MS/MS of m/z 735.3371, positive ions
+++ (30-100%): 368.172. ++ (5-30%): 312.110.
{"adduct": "[2M+H]+", "formula": "C19H21N5O3", "name": "1-tert-butyl-5-cyclopropyl-N-[4-(5-oxo-4,5-dihydro-1,2,4-oxadiazol-3-yl)phenyl]-1H-pyrazole-3-carboxamide", "smiles": "CC(C)(C)n1nc(C(=O)Nc2ccc(-c3noc(=O)[nH]3)cc2)cc1C1CC1", "instrument": "Bruker timsTOF Pro 2", "collision_energy": "20 eV", "ccs": "242.5"}
